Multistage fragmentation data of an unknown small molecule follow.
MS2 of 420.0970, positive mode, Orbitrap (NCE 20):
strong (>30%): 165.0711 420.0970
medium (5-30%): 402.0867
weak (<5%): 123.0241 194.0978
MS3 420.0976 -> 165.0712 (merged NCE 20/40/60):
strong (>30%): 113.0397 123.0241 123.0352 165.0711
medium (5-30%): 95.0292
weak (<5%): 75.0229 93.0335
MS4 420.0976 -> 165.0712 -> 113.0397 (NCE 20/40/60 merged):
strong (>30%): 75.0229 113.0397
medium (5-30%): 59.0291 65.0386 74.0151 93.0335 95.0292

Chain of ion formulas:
C21H24BrFNO2+ -(C11H14BrNO)-> C10H10FO+ -(C4H4)-> C6H6FO+
1. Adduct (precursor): [M+H]+
2. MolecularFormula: C21H23BrFNO2
3. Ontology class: Organooxygen compounds / Carbonyl compounds
4. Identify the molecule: bromperidol
5. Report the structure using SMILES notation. c1cc(C2(O)CCN(CCCC(=O)c3ccc(F)cc3)CC2)ccc1Br
